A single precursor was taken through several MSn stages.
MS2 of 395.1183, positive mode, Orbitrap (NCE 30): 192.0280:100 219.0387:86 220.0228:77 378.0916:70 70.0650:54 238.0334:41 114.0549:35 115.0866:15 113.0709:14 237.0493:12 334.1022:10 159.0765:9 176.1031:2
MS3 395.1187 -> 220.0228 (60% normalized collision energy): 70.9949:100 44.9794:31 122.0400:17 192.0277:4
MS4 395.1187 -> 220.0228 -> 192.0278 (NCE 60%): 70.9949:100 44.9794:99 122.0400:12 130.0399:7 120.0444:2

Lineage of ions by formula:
C17H20FN4O4S+ -(C6H13N3O3)-> C11H7FNOS+ -(CO)-> C10H7FNS+
ADDUCT: [M+H]+
FORMULA: C17H19FN4O4S
SMILES: n1c(CC(=O)NC(CCCNC(N)=O)C(=O)O)csc1-c1ccccc1F
